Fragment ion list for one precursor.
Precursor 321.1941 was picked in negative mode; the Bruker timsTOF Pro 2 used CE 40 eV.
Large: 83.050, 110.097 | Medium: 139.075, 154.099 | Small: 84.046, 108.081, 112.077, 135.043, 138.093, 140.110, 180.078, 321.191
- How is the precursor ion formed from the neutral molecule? [M-H]-
- Mass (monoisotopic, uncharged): 322.2005
- Deduce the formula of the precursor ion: C16H25N4O3-
- Annotated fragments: 154.099 C7H12N3O-; 110.097 C7H12N-; 83.050 C5H7O-
- Identify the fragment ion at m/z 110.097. C7H12N-
- Anyone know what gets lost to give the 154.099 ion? C9H13NO2
- Proposed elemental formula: C16H26N4O3
- What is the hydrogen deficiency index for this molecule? 6
- Groups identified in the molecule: methoxy, urea, pyrazole
- SMILES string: COCCc1cc(NC(=O)N2CCOCC3(CCC3)C2)n(C)n1
